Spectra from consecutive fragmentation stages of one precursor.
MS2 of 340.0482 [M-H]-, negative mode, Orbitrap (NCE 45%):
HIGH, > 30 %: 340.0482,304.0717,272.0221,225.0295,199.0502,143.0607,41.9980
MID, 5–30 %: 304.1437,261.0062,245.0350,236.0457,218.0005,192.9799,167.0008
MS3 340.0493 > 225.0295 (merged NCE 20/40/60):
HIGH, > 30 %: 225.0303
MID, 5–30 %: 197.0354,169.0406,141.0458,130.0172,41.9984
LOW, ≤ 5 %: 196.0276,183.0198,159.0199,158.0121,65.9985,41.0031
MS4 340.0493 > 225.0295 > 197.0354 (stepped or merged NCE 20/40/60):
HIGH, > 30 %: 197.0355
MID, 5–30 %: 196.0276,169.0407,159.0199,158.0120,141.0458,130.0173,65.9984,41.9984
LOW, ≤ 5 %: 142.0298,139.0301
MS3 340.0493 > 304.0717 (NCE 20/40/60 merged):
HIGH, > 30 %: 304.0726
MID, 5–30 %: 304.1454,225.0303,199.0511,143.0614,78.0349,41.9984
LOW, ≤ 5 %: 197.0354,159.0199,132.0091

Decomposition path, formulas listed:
C17H11ClN3O3- -(C5H6ClN)-> C12H5N2O3- -(CO)-> C11H5N2O2-
C17H11ClN3O3- -(ClH)-> C17H10N3O3-
Question: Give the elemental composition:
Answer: C17H12ClN3O3
Question: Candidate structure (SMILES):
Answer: O=C(Nc1ccc(NC(=O)c2ccco2)c(Cl)c1)c1cccnc1
